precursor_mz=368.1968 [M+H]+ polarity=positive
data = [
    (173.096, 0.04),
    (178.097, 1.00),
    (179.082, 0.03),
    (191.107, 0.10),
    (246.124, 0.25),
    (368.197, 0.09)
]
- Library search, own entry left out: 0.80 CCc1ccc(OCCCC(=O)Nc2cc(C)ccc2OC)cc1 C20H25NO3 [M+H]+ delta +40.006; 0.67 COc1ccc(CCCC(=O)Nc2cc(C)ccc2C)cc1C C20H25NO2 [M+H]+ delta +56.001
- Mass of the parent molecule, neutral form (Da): 367.1896
- Which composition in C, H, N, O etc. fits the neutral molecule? C21H25N3O3
- Ring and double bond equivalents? 11
- Write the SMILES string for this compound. Cc1ccc(OCCCC(=O)N2CCCc3ccc(C(N)=O)nc32)cc1C
- Instrument: Orbitrap ID-X
- CE: 20% (normalized)
